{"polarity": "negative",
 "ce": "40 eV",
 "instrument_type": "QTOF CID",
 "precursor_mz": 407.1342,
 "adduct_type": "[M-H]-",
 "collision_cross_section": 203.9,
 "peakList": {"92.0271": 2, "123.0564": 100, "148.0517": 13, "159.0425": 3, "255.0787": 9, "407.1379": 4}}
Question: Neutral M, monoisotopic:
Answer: 408.1409
Question: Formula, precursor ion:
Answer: C19H18F3N4O3-
Question: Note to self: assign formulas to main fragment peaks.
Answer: 159.0425 C8H6F3-, 148.0517 C7H6N3O-, 123.0564 C6H7N2O-
Question: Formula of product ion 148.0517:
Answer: C7H6N3O-
Question: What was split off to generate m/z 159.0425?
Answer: C11H12N4O3
Question: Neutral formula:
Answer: C19H19F3N4O3
Question: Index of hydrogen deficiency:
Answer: 11
Question: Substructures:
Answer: amide; lactam; benzene ring; trifluoromethyl
Question: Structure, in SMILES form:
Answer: CCn1nc(C(=O)NC2CC(=O)N(Cc3ccccc3C(F)(F)F)C2)ccc1=O
